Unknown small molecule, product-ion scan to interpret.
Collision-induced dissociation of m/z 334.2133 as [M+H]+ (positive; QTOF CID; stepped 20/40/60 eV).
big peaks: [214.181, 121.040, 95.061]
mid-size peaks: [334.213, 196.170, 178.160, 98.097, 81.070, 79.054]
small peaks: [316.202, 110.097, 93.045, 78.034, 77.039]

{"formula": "C18H27N3O3", "smiles": "C1(O)(CN(CC2(O)CCCC2)C(=O)Nc2ccncc2)CCCC1"}
